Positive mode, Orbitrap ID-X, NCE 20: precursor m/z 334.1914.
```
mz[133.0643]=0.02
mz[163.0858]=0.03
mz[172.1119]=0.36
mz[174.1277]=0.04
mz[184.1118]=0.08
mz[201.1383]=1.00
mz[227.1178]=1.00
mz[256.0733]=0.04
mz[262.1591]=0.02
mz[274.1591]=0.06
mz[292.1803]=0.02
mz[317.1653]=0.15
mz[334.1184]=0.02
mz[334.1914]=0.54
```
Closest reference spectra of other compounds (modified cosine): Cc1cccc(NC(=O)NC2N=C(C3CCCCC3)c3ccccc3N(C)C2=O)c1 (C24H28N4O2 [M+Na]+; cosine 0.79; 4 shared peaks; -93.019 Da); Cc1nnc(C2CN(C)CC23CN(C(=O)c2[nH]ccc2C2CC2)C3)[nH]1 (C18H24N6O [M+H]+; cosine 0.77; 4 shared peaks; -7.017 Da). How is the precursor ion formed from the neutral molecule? [M+H]+. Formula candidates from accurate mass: C21H23N3O (0.0 ppm), C11H21F2N9O (+1.2 ppm), C9H26F2N7O2P (-3.7 ppm); 13 CHNOPSFCl formulas within 5 ppm. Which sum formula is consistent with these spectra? C21H23N3O. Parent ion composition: C21H24N3O+. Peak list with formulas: 227.1178 C14H15N2O+; 201.1383 C13H17N2+; 172.1119 C12H14N+. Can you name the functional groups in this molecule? urea, benzene ring, indole. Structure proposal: CCn1cc2c3c(cccc31)CN(C(=O)NCc1ccccc1)CC2.
